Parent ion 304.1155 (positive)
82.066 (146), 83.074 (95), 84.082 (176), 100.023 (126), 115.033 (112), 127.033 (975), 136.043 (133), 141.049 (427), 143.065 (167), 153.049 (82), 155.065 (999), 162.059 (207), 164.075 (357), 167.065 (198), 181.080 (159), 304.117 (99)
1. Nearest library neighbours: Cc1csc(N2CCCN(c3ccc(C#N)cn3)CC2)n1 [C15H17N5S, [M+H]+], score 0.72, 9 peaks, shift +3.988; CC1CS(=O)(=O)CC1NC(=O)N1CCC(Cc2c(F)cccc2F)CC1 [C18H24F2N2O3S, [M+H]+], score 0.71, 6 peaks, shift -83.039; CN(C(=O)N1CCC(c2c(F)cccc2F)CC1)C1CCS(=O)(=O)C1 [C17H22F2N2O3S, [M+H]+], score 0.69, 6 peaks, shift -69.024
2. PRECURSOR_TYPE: [M+H]+
3. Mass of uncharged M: 303.1075
4. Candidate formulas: C11H21Cl2F2N3 (+0.5 ppm), C12H21N3O2S2 (+2.3 ppm), C10H18N5O4P (-4.7 ppm); 40 CHNOPSFCl formulas within 10 ppm
5. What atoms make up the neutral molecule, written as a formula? C12H21N3O2S2
6. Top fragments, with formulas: 167.065 C8H11N2S+, 164.075 C6H14NO2S+, 162.059 C6H12NO2S+, 155.065 C7H11N2S+, 143.065 C6H11N2S+, 141.049 C6H9N2S+, 127.033 C5H7N2S+, 84.082 C5H10N+
7. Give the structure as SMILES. Cc1csc(N2CCCN(CCS(C)(=O)=O)CC2)n1
8. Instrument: Bruker timsTOF Pro 2
9. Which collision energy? 40 eV
10. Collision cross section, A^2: 158.5
